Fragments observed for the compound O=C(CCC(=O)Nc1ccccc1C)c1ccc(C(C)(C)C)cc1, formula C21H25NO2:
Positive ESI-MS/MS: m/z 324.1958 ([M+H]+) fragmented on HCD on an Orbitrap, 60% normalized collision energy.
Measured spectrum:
[57.0700,44] C4H9+; [91.0544,2] C7H7+; [105.0701,2] C8H9+; [133.0653,3] C9H9O+; [146.0732,4] C10H10O+; [159.1174,3] C12H15+; [161.0610,7] C10H9O2+; [161.0968,100] C11H13O+; [165.0910,3]; [189.1283,9] C13H17O+; [217.1237,9] C14H17O2+.
